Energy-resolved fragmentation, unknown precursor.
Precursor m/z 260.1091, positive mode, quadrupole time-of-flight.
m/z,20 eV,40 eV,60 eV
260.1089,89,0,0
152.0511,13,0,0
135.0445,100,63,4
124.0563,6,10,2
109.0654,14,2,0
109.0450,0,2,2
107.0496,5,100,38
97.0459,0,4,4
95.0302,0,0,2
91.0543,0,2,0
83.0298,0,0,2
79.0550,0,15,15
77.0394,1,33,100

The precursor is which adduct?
[M+H]+
State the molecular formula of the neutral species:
C15H14FNO2
Propose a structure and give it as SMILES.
Cc1cc(O)cc(C(=O)Nc2ccc(C)c(F)c2)c1
